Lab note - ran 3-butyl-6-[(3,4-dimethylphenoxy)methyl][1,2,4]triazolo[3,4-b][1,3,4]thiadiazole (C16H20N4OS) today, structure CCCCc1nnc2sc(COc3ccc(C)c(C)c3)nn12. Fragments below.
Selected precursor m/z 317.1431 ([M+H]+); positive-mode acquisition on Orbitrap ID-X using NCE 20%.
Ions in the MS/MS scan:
+++ (over 30%):
196.077, 317.143
++ (5 to 30%):
125.005, 158.074, 160.075
+ (up to 5%):
154.030, 208.079
